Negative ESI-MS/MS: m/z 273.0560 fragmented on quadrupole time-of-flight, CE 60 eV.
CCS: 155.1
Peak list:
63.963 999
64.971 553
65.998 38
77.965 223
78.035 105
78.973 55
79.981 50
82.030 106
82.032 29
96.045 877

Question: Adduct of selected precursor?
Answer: [M-H]-
Question: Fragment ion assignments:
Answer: 96.045 C5H6NO-, 82.030 C4H4NO-, 79.981 H2NO2S-, 78.973 HNO2S-, 78.035 C5H4N-, 77.965 NO2S-, 64.971 HO2S-, 63.963 O2S-
Question: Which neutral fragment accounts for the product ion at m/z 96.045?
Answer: C5H7NO4S
Question: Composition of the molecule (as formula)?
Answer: C10H14N2O5S
Question: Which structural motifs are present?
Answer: carboxylic acid, sulfonamide, pyrrolidine
Question: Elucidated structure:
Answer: o1nc(C)c(S(=O)(=O)N2CCC(C(=O)O)C2)c1C
